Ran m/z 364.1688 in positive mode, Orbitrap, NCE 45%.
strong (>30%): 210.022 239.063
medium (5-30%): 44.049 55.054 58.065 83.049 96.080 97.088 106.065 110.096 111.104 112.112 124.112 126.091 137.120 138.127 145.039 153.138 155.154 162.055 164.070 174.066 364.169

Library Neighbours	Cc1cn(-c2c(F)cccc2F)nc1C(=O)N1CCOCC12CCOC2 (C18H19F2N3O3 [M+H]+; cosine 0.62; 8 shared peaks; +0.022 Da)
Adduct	[M+H]+
Candidate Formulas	C18H25N3O3S (-0.4 ppm), C18H23ClFN5 (-3.0 ppm), C19H26NO4P (+4.3 ppm), C18H28ClF2NS (+4.5 ppm); 35 CHNOPSFCl formulas within 5 ppm
Formula	C18H25N3O3S
Fragments	210.022 C9H8NO3S+, 111.104 C7H13N+, 58.065 C3H8N+
